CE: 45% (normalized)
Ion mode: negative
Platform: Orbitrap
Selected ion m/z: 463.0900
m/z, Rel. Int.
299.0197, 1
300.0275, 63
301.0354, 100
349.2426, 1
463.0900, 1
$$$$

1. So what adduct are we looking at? [M-H]-
2. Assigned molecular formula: C21H20O12
3. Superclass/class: Flavonoids
4. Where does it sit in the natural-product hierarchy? Shikimates and Phenylpropanoids > Flavonoids > Flavones
5. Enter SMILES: O=c1cc(-c2ccc(O)c(O)c2)oc2cc(OC3OC(CO)C(O)C(O)C3O)c(O)c(O)c12
6. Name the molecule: 6-Hydroxyluteolin 7-glucoside
7. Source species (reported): Globularia alypum, Salvia rosmarinus and others
